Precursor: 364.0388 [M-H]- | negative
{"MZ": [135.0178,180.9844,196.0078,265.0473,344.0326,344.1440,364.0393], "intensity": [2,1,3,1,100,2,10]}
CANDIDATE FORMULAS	C13H11F4N3O3S (+1.0 ppm), C18H11N3O4S (-2.6 ppm), C15H12ClF4NO3 (+5.2 ppm), C13H6F3N7O3 (-6.4 ppm); 138 CHNOPSFCl formulas within 10 ppm
FORMULA	C13H11F4N3O3S
FRAGMENTS	344.0326 C13H9F3N3O3S-
GROUPS	amide; sulfone; benzene ring; pyrazole; trifluoromethyl; aryl fluoride
SMILES	CS(=O)(=O)c1ccc(F)c(NC(=O)Cn2ccc(C(F)(F)F)n2)c1
INSTRUMENT	Bruker timsTOF Pro 2
COLLISION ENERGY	20 eV
CCS	178.4
